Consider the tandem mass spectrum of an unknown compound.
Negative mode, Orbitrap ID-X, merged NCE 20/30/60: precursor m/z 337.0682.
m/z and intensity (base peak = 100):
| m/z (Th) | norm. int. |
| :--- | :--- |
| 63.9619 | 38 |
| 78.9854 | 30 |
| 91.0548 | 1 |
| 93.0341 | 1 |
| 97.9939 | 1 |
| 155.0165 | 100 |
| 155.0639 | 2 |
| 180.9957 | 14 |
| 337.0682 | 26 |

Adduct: [M-H]-
Formula: C15H18N2O3S2
Groups: amide; sulfone; benzene ring; thiazole
Smiles: CC(C)(C)c1csc(NC(=O)CS(=O)(=O)c2ccccc2)n1
